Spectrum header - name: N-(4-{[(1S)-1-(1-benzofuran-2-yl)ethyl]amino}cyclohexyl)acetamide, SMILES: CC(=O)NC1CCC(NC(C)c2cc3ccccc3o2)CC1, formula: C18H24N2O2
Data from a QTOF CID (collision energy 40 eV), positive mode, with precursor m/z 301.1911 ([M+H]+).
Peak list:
Intense [30-100%]:
145.066
Moderate [5-30%]:
115.055 117.071
Faint [0-5%]:
91.056 127.055
Ion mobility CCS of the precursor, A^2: 175.1
